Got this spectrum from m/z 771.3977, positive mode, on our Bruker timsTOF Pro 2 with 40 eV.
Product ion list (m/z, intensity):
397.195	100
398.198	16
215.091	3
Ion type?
[2M+Na]+
Exact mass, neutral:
374.2042
Predicted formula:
C16H25F3N6O
